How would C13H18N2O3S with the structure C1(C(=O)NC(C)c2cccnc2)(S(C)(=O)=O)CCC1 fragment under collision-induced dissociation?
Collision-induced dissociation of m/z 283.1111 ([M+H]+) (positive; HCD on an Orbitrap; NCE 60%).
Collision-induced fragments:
Dominant (over 30%): 106.065 [C7H8N+]; 121.076 [C7H9N2+]
Intermediate (5 to 30%): 71.049; 79.054; 80.049 [C5H6N+]; 96.044 [C5H6NO+]; 105.057 [C7H7N+]; 132.081; 149.071 [C8H9N2O+]; 160.076 [C10H10NO+]
Minor (up to 5%): 53.038 [C4H5+]; 189.103 [C11H13N2O+]
